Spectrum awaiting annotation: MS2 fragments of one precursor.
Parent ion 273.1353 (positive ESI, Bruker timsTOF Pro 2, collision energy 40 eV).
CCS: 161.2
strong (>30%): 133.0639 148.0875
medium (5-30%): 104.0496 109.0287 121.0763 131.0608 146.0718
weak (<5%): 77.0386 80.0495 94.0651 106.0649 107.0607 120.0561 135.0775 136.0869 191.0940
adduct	[M+H]+
formula	C14H16N4O2
groups	amide, pyrrolidine, furan
smiles	Cc1ccoc1C(=O)N1CCCC1c1ccc(N)nn1
